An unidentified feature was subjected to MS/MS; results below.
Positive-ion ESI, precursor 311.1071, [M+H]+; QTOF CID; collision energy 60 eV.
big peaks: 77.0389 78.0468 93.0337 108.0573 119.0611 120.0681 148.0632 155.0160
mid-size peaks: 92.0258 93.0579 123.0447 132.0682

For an [M+H]+ ion, the uncharged species has mass 311.1071 - 1.0073 = 310.0998 Da.
Elemental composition C14H18N2O4S (+3.5 ppm, RDBE 7), picked from 56 formulas within 10 ppm.
The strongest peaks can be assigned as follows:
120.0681 C7H8N2+, loss of C7H11O4S
119.0611 C7H7N2+, loss of C7H12O4S
108.0573 C7H8O+, loss of C7H11N2O3S
78.0468 C6H6+, loss of C8H13N2O4S
77.0389 C6H5+, loss of C8H14N2O4S; phenyl
In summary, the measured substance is COc1ccc(S(=O)(=O)Cc2noc(C(C)(C)C)n2)cc1, of composition C14H18N2O4S.
